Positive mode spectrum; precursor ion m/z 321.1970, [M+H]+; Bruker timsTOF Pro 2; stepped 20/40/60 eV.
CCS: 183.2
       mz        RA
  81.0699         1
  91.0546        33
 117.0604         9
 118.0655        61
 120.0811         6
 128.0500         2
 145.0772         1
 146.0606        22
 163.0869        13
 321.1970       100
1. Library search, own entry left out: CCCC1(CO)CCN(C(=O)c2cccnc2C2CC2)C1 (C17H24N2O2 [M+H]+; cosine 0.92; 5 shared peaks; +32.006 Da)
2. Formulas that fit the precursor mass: C8H23F3N8O2 (+0.4 ppm), C21H24N2O (+2.7 ppm), C20H29ClO (-3.0 ppm), C13H28N4O3S (+4.7 ppm); 18 CHNOPSFCl formulas within 10 ppm
3. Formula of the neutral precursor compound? C21H24N2O
4. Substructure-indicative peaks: 91.0546 = benzyl/tropylium
5. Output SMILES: O=C(NC1CCCC1Cc1ccccc1)C1CC1c1cccnc1
